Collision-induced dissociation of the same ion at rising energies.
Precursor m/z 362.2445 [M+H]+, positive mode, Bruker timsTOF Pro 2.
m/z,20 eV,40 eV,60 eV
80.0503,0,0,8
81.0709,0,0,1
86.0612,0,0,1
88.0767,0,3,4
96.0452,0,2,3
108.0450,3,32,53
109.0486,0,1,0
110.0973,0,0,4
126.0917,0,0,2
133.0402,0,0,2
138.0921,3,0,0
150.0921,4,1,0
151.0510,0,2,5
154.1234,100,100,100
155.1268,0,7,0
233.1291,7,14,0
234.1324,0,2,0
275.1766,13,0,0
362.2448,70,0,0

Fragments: 275.1766 C16H23N2O2+; 233.1291 C13H17N2O2+; 154.1234 C9H16NO+; 108.0450 C6H6NO+
Formula: C20H31N3O3
Smiles: CC(C)Oc1ccc(CNC(=O)CC2(N3CCOCC3)CCCC2)cn1
